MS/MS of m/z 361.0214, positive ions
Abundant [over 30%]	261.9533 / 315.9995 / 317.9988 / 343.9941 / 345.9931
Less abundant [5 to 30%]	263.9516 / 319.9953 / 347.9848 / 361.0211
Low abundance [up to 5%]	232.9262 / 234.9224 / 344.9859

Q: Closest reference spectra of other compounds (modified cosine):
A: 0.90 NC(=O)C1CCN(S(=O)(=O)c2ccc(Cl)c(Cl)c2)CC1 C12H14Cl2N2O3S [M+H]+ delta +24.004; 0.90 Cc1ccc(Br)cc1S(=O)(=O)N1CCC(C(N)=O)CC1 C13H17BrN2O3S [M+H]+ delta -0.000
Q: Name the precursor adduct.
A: [M+H]+
Q: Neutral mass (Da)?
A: 360.0143
Q: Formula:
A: C13H17BrN2O3S
Q: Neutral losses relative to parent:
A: H3N (ammonia) to 343.9941; CH3NO (formamide (or NH3 + CO)) to 315.9995
Q: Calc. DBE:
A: 6
Q: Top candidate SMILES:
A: Cc1cc(S(=O)(=O)N2CCC(C(N)=O)CC2)ccc1Br
Q: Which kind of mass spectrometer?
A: Bruker timsTOF Pro 2
Q: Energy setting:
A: 20 eV
Q: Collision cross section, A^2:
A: 169.4
